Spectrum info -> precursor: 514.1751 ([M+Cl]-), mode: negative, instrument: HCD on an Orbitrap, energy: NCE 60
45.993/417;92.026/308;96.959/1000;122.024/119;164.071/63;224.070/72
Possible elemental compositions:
C26H29N3O6 (+0.1 ppm), C17H39FN3O5PS2 (+0.9 ppm), C15H31F2N5O10 (+3.8 ppm); 106 CHNOPSFCl formulas within 5 ppm
Formula:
C26H29N3O6
Annotate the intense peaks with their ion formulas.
45.993 NO2-
Index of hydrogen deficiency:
14
Detected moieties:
ester; methoxy; tertiary amine; nitro; benzene ring
What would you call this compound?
Nicardipine
In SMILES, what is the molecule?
COC(=O)C1=C(C)NC(C)=C(C(=O)OCCN(C)Cc2ccccc2)C1c1cccc([N+](=O)[O-])c1
